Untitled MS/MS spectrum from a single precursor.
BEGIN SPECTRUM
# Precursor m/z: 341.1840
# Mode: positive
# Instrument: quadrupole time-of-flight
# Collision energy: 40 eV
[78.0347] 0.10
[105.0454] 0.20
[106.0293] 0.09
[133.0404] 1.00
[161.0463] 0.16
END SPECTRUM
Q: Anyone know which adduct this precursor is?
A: [M+H]+
Q: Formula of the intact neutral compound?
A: C16H20N8O
Q: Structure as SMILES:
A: CCc1nc(C2CCN(C(=O)c3cnc4c(c3)nnn4C)CC2)n[nH]1
